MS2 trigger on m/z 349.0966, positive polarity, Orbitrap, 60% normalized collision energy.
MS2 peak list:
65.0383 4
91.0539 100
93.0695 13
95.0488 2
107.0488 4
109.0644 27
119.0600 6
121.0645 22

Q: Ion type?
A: [M+H]+
Q: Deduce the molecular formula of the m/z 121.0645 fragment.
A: C8H9O+
Q: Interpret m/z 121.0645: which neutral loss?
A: C7H8N4O3S
Q: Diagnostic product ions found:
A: 91.0539 = benzyl/tropylium
Q: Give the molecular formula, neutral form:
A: C15H16N4O4S
Q: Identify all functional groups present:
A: methoxy, benzene ring, pyrazole, pyrimidine
Q: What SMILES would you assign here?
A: COc1ccccc1Cn1cnc2c(c(S(C)(=O)=O)nn2C)c1=O
